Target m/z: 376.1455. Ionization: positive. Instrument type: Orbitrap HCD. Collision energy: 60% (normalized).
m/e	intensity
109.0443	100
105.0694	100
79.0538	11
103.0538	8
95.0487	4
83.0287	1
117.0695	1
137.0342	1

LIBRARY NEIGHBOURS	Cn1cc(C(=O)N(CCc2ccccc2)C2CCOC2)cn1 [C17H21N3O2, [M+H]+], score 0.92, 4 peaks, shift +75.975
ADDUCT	[M+H]+
FORMULA	C22H18FN3O2
FRAGMENTS	109.0443 C7H6F+; 105.0694 C8H9+; 103.0538 C8H7+; 79.0538 C6H7+
DIAGNOSTIC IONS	109.0443 = fluorobenzyl
SMILES	O=c1c2ncccc2n(Cc2ccccc2F)c(=O)n1CCc1ccccc1
